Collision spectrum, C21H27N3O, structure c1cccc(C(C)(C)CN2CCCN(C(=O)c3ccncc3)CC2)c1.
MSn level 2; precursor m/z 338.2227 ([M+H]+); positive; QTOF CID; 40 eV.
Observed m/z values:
91.0542	100
163.0871	31
106.0289	28
206.1291	9
135.0557	9
105.0702	9
217.0504	5
133.1021	4
99.0918	4
189.1032	3
149.0710	3
175.0874	3
80.0498	2
78.0338	2
Ion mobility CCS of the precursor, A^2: 179.0
